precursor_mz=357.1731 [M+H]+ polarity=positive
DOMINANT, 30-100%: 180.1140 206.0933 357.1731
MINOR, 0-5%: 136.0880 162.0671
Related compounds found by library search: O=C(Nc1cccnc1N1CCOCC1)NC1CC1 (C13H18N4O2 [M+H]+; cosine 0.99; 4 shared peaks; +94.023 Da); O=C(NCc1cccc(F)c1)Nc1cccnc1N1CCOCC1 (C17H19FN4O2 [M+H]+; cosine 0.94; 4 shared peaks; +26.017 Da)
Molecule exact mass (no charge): 356.1649
Formula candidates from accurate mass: C19H21FN4O2 (+2.7 ppm), C11H25FN6O4S (+4.6 ppm), C15H32O5S2 (-9.2 ppm); 61 CHNOPSFCl formulas within 10 ppm
Formula: C19H21FN4O2
Interpret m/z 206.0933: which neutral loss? C9H10FN
Molecular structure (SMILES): O=C(Nc1cccnc1N1CCOCC1)NC1CC1c1cccc(F)c1
Which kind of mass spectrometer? Bruker timsTOF Pro 2
CE: 20 eV
CCS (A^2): 179.1
